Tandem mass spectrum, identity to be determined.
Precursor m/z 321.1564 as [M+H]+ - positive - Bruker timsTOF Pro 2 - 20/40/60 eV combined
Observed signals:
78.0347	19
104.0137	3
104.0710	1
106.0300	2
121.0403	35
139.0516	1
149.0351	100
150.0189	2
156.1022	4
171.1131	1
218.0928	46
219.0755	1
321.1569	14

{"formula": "C15H20N4O4", "smiles": "CCN(CC(=O)O)C1CC(NC(=O)c2ccc(C(N)=O)nc2)C1"}
